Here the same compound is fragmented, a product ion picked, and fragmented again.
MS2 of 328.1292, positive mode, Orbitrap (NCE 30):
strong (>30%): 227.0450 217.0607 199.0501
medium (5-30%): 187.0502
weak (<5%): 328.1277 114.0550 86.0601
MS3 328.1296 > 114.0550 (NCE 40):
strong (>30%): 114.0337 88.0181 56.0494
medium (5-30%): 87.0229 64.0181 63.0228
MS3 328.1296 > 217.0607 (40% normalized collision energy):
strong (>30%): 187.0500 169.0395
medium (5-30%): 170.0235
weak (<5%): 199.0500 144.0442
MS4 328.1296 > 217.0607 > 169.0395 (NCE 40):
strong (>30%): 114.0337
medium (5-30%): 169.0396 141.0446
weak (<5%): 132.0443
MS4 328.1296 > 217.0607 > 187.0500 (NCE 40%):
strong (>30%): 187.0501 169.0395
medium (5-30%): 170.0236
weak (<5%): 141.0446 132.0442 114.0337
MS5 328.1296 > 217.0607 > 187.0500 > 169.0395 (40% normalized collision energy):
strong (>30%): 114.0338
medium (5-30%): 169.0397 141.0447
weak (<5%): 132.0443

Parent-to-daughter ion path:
C17H18N3O4+ -(C12H10N2O2)-> C5H8NO2+
{"adduct": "[M+H]+", "formula": "C17H17N3O4", "smiles": "c1cccc2c1oc1c(=O)n(CC(=O)NC3CCOCC3)cnc12"}
